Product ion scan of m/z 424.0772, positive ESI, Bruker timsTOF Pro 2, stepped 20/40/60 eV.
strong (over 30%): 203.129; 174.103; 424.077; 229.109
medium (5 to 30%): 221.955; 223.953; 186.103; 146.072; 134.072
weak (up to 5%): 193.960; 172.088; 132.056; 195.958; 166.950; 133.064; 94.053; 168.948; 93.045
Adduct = [M+H]+
Neutral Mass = 423.0695
Precursor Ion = C20H19BrN5O+
Fragments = 229.109 C12H13N4O+, 203.129 C11H15N4+, 174.103 C10H12N3+
Formula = C20H18BrN5O
Rdbe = 14
Groups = amide; benzene ring; pyridine; indole; piperidine; aryl bromide
Smiles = O=C(c1cc2cc(Br)ccc2[nH]1)N1CCCC(c2nnc3ccccn23)C1
